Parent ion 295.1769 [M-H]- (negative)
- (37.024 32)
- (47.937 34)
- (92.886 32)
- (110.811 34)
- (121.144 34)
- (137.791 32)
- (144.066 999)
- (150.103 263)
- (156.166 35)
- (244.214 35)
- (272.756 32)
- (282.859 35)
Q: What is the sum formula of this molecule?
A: C14H24N4O3
Q: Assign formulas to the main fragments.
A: 150.103 C8H12N3-, 144.066 C6H10NO3-
Q: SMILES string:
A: COCCC(CO)NC(=O)Nc1cc(C2CCC2)nn1C
Q: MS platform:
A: Bruker timsTOF Pro 2
Q: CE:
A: 20 eV
Q: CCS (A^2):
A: 201.8
